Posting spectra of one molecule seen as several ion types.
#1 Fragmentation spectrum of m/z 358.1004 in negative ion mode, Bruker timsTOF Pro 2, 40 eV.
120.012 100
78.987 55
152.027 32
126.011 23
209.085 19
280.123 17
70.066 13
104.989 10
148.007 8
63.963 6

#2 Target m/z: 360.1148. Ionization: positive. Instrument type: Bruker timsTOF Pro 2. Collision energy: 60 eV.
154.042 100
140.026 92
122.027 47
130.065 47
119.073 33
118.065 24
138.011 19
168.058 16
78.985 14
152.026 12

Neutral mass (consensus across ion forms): 359.1077 from 358.1004 as [M-H]-; 359.1075 from 360.1148 as [M+H]+
FORMULA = C15H22ClN3O3S
FRAGMENTS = from the [M+H]+ precursor, 154.042 C8H9ClN+, 140.026 C7H7ClN+, 130.065 C9H8N+, 122.027 C3H8NO2S+, 119.073 C8H9N+
SMILES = CC(NS(C)(=O)=O)C(=O)N1CCCN(c2ccccc2Cl)CC1
